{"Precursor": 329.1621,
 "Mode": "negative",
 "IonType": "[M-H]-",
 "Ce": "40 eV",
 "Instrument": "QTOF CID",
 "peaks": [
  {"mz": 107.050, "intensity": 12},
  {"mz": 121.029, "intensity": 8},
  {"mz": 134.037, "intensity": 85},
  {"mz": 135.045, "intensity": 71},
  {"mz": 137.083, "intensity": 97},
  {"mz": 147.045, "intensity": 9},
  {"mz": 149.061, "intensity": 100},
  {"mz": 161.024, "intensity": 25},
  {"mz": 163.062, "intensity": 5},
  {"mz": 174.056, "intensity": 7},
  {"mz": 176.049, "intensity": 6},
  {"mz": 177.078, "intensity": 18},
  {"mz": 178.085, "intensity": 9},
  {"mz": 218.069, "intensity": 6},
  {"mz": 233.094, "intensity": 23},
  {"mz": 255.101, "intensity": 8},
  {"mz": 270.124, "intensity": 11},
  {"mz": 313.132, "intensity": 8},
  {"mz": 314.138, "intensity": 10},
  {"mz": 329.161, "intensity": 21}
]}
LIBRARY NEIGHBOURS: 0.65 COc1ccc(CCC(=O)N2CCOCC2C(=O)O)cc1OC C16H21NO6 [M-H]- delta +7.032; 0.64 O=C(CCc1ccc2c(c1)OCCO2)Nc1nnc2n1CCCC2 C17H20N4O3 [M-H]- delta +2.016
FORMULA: C17H22N4O3
SMILES: n12c(nnc1NC(=O)CCc1ccc(OC)c(OC)c1)CCCC2
